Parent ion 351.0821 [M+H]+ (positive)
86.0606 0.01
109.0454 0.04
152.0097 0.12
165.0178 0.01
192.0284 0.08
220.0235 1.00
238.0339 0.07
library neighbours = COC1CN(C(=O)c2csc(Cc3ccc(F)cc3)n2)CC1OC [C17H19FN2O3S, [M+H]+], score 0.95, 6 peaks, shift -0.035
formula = C16H15FN2O4S
diagnostic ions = 109.0454 = fluorobenzyl
smiles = O=C(O)C1CN(C(=O)c2csc(Cc3ccccc3F)n2)CCO1
name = 4-{2-[(2-fluorophenyl)methyl]-1,3-thiazole-4-carbonyl}morpholine-2-carboxylic acid
instrument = Bruker timsTOF Pro 2
collision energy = 40 eV
ccs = 173.9
